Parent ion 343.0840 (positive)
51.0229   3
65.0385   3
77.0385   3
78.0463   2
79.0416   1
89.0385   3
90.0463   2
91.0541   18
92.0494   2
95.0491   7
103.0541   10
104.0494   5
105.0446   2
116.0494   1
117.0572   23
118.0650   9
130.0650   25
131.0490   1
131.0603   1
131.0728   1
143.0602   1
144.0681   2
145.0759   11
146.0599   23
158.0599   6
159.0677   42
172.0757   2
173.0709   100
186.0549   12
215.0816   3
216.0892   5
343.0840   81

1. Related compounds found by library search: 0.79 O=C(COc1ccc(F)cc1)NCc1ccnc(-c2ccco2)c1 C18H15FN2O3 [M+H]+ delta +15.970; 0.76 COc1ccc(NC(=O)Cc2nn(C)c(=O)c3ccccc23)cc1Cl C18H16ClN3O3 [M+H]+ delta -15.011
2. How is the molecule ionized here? [M+H]+
3. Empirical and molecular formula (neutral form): C18H15ClN2O3
4. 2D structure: O=C(COc1ccc(Cl)cc1)NCc1cncc(-c2ccco2)c1
5. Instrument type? Orbitrap ID-X, MSn scans merged into one pseudo-MS2
6. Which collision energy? merged NCE 20/40/45/60
